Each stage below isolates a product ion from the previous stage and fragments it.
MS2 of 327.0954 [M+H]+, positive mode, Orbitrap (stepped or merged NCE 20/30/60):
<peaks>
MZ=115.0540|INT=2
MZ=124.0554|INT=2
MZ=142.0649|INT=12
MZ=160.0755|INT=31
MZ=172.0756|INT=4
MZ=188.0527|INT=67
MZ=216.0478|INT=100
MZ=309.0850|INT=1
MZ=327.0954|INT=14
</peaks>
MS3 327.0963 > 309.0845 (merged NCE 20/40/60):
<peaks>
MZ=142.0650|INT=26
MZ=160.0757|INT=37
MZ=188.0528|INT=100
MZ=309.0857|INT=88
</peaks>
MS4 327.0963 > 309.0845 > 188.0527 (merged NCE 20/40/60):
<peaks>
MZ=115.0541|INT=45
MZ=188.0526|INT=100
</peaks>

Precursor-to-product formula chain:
C18H16FN2OS+ -(H2O)-> C18H14FN2S+ -(C7H4FN)-> C11H10NS+
{"formula": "C18H15FN2OS", "smiles": "Cc1cc(SCC(=O)Nc2ccccc2F)nc2ccccc12"}
